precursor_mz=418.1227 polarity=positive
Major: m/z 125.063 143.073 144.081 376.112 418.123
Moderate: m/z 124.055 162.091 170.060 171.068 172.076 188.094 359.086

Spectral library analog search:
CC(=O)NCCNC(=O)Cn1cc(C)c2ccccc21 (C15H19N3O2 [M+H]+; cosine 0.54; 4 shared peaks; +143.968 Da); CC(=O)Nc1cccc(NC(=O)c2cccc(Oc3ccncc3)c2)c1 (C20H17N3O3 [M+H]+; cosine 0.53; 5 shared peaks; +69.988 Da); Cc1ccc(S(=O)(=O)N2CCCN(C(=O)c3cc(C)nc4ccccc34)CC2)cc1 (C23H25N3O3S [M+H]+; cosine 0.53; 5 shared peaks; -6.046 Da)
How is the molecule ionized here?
[M+H]+
Anyone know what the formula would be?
C20H20FN3O4S
Proposed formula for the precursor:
C20H21FN3O4S+
What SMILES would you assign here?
c1cc(F)cc(C)c1NS(=O)(=O)c1cc(-c2c(C)noc2NC(C)=O)ccc1C
Assigned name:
N-(4-{3-[(4-FLUORO-2-METHYLPHENYL)SULFAMOYL]-4-METHYLPHENYL}-3-METHYL-1,2-OXAZOL-5-YL)ACETAMIDE
Which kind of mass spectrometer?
Orbitrap ID-X, MSn scans merged into one pseudo-MS2
Which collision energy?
merged NCE 15/20/40/60
